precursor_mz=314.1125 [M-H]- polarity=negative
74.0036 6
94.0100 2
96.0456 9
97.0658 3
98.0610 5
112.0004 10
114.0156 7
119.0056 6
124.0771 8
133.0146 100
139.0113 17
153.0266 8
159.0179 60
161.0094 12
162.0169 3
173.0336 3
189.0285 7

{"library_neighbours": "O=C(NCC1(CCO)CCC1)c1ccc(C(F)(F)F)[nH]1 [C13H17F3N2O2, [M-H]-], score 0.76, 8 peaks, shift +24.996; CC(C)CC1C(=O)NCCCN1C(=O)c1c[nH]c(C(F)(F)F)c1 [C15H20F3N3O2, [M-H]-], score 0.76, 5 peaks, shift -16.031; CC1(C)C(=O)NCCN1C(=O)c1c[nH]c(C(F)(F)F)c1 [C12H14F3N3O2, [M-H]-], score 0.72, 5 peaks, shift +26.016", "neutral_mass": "315.1195", "formula": "C14H16F3N3O2", "fragments": "159.0179 C6H2F3N2-, 139.0113 C6HF2N2-, 133.0146 C5H2F3N-", "rdbe": "7", "groups": "amide; trifluoromethyl", "smiles": "O=C(NC1CN(C(=O)c2c[nH]c(C(F)(F)F)c2)C1)C1CCC1", "instrument": "Bruker timsTOF Pro 2", "collision_energy": "60 eV", "ccs": "178.2"}
